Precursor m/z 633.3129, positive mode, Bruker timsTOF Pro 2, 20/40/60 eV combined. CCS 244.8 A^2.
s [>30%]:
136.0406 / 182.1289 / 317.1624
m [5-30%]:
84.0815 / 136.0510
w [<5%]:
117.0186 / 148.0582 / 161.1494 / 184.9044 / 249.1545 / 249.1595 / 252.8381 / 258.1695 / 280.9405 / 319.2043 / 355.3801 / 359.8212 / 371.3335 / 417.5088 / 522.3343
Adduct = [2M+H]+
Formula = C16H20N4O3
Fragments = 317.1624 C16H21N4O3+; 182.1289 C9H16N3O+; 136.0510 C6H6N3O+; 136.0406 C7H6NO2+; 84.0815 C5H10N+
Smiles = Cc1nc(O)ccc1C(=O)NC1CCCC1Oc1cnn(C)c1
